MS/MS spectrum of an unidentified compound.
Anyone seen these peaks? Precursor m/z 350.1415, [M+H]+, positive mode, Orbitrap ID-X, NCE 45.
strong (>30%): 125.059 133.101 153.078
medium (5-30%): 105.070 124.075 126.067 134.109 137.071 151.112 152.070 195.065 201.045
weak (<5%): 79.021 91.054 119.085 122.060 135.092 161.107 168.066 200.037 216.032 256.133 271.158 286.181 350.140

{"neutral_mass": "349.1348", "precursor_ion": "C18H24NO4S+", "fragments": "153.078 C8H11NO2+; 133.101 C10H13+; 125.059 C7H9O2+", "formula": "C18H23NO4S", "rdbe": "8", "groups": "methoxy; aniline nitrogen; sulfonamide; benzene ring", "smiles": "COc1cc(NS(=O)(=O)c2c(C)c(C)cc(C)c2C)cc(OC)c1"}
